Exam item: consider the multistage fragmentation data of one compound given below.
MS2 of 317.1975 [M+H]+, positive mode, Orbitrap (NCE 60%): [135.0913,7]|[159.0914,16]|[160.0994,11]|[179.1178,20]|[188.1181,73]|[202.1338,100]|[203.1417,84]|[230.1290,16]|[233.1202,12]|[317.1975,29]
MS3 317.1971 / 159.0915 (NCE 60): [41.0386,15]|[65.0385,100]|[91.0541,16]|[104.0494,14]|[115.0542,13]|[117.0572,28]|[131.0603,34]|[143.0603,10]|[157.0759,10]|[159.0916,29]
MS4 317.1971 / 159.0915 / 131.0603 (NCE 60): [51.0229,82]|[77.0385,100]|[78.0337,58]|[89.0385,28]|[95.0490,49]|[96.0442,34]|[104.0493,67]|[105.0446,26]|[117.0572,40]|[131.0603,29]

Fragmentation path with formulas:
C17H25N4O2+, minus C7H14N2O2 gives C10H11N2+, minus C2H4 gives C8H7N2+
Question: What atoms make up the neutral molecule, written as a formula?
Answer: C17H24N4O2
Question: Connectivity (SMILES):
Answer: CN(CC(=O)N1CCOCC1)c1nc(C2CC2)nc2c1CCC2
